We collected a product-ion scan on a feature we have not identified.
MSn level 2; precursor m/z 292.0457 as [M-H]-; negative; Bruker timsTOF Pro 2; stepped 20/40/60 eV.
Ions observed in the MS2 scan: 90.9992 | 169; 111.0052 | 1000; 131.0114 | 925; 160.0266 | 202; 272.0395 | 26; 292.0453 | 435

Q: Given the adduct [M-H]-, what is the neutral mass? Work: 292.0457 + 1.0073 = 293.0530 Da.
Mass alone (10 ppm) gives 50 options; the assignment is C12H6F3N5O, error +1.8 ppm, RDBE 11.
Assigned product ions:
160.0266 C6H2N5O-, loss of C6H3F3
131.0114 C6H2F3-, loss of C6H3N5O
111.0052 C6HF2-, loss of C6H4FN5O
90.9992 C6F-, loss of C6H5F2N5O
Compound: Fc1cc(F)cc(F)c1C(=O)Nc1ccnc2ncnn12; Formula: C12H6F3N5O
Some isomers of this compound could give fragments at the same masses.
